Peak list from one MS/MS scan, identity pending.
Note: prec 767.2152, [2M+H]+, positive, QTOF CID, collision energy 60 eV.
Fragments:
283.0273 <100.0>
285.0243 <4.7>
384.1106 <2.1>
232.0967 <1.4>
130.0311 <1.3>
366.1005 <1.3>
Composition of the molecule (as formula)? C20H18ClN3O3
Does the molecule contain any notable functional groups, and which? amide, alcohol, benzene ring, pyrrolidine, aryl chloride
Propose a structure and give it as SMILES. CC1(O)CCN(C(=O)c2ccccc2-c2nc(-c3cccc(Cl)c3)no2)C1
Annotated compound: 1-{2-[3-(3-chlorophenyl)-1,2,4-oxadiazol-5-yl]benzoyl}-3-methylpyrrolidin-3-ol
